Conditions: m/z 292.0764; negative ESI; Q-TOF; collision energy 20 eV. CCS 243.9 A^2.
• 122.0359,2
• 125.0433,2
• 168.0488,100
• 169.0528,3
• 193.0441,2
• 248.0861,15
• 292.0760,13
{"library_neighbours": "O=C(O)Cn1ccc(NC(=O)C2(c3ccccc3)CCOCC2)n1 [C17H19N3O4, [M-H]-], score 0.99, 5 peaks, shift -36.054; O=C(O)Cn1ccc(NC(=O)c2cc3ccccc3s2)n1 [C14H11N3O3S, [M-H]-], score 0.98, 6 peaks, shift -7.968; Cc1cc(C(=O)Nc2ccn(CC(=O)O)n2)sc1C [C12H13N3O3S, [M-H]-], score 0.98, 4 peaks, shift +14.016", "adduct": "[M-H]-", "neutral_mass": "293.0834", "candidate_formulas": "C13H15N3O3S (+0.9 ppm), C8H15F4N3O2S (+5.3 ppm), C13H18ClF2NS (+6.9 ppm), C12H18Cl2FN3 (-8.5 ppm); 43 CHNOPSFCl formulas within 10 ppm", "formula": "C13H15N3O3S", "fragments": "248.0861 C12H14N3OS-; 168.0488 C8H10NOS-", "neutral_losses": "CO2 (carbon dioxide) to 248.0861", "smiles": "CCCc1ccc(C(=O)Nc2ccn(CC(=O)O)n2)s1", "name": "2-[3-(5-propylthiophene-2-amido)-1H-pyrazol-1-yl]acetic acid"}
